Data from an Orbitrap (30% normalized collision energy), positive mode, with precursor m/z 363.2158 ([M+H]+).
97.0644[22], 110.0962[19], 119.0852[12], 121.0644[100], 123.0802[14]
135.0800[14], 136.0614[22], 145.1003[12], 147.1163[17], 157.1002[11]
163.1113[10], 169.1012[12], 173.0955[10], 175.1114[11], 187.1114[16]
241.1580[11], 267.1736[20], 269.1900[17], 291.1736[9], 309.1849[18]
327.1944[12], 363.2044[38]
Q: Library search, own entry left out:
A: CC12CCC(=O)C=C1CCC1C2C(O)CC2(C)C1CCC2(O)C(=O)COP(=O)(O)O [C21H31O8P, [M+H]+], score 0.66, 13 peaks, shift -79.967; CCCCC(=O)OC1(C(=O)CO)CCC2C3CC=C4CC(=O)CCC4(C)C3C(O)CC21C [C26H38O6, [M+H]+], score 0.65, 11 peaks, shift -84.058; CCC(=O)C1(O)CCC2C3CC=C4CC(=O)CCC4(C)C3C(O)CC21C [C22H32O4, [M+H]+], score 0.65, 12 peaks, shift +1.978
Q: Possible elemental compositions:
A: C16H31ClN4O3 (+0.2 ppm), C21H30O5 (-2.2 ppm), C12H29F3N6OS (+2.6 ppm), C22H34S2 (-4.6 ppm); 17 CHNOPSFCl formulas within 5 ppm
Q: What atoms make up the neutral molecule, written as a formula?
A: C21H30O5
Q: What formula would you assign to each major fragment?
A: 309.1849 C21H25O2+, 269.1900 C19H25O+, 267.1736 C19H23O+, 121.0644 C8H9O+, 97.0644 C6H9O+
Q: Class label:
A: Hydroxysteroids
Q: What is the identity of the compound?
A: hydrocortisone
Q: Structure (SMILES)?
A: CC12CCC(=O)C=C1CCC1C2C(O)CC2(C)C1CCC2(O)C(=O)CO
